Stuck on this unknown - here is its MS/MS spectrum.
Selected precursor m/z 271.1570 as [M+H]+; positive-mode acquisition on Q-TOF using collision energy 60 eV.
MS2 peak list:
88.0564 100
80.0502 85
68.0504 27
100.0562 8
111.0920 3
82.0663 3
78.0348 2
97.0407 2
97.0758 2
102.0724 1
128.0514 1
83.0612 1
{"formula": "C12H19FN4O2", "smiles": "CCN(CCC#N)C(=O)CN1CC(F)CC1C(N)=O"}
